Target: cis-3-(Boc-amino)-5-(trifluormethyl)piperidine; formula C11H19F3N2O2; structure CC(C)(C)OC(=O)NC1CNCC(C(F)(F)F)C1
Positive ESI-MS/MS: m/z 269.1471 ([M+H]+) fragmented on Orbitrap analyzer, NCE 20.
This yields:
213.084 100 C7H12F3N2O2+,
169.095 30 C6H12F3N2+,
152.068 36 C6H9F3N+
